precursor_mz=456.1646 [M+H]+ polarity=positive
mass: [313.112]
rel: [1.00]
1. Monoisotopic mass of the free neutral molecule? 455.1562
2. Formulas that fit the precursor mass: C18H26FN7O2S2 (0.0 ppm), C24H25NO8 (-1.5 ppm), C21H25N7OS2 (+2.5 ppm), C14H26ClF4N5O5 (+3.2 ppm), C19H29Cl2F2N3O3 (+4.2 ppm); 115 CHNOPSFCl formulas within 5 ppm
3. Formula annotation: C21H25N7OS2
4. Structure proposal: CCCc1nnc(NC(=O)C(CC)Sc2nnc3c4ccccc4n(CCC)c3n2)s1
5. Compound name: N-(5-propyl-1,3,4-thiadiazol-2-yl)-2-[(5-propyl-5H-[1,2,4]triazino[5,6-b]indol-3-yl)sulfanyl]butanamide
6. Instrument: Orbitrap ID-X
7. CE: NCE 15
